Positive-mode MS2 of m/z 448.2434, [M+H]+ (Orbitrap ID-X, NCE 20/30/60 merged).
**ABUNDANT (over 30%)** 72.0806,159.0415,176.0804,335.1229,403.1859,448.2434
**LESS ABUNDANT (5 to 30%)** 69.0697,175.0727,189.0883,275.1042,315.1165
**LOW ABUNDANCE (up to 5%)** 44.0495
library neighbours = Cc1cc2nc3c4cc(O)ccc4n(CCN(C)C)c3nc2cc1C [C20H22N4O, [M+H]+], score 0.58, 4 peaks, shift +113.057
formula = C22H28F3N7
neutral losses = C2H7N (dimethylamine or ethylamine) to 403.1859
smiles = c12ncn(C(C)C3CC3)c1nc(NCCN(C)C)nc2NCc1cccc(C(F)(F)F)c1
